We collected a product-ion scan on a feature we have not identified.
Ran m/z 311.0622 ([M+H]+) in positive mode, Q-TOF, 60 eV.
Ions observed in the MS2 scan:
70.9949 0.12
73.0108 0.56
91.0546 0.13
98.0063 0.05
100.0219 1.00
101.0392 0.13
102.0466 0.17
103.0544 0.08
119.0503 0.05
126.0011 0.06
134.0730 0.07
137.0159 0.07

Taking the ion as [M+H]+, the neutral mass is 311.0622 - 1.0073 = 310.0549 Da.
Of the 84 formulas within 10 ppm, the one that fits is C14H15ClN2O2S (+2.1 ppm, RDBE 8).
Candidate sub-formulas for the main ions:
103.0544 C8H7+, loss of C6H9ClN2O2S
102.0466 C8H6+, loss of C6H10ClN2O2S
101.0392 C8H5+, loss of C6H11ClN2O2S
100.0219 C4H6NS+, loss of C10H10ClNO2
91.0546 C7H7+, loss of C7H9ClN2O2S; benzyl/tropylium
Structure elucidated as COCC(NC(=O)c1scnc1C)c1ccc(Cl)cc1; its formula is C14H15ClN2O2S.
